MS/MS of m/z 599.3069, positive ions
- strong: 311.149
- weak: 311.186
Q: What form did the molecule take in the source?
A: [2M+Na]+
Q: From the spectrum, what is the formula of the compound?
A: C15H20N4O2
Q: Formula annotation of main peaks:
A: 311.149 C15H20N4NaO2+
Q: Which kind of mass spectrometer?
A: Bruker timsTOF Pro 2
Q: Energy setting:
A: 40 eV
Q: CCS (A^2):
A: 239.0
